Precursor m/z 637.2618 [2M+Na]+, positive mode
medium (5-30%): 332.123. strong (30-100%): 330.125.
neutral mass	307.1354
formula	C15H21N3O2S
fragments	330.125 C15H21N3NaO2S+
instrument	Bruker timsTOF Pro 2
collision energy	stepped 20/40/60 eV
ccs	239.3
